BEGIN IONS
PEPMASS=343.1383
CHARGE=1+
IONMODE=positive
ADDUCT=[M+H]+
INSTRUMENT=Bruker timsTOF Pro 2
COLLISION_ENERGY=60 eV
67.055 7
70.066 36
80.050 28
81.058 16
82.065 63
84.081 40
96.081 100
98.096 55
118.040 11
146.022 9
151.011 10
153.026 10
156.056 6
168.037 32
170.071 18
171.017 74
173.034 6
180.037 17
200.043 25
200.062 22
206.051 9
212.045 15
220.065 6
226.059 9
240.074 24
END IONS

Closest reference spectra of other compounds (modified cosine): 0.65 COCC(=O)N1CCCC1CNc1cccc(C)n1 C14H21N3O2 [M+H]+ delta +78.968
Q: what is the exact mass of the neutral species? 342.1304
What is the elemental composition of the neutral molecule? C15H17F3N4O2
Annotated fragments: 171.017 C7H2F3N2+; 96.081 C6H10N+; 82.065 C5H8N+
What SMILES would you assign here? c1cc(C(F)(F)F)nc(NC2CCN(C(=O)COC)CC2)c1C#N
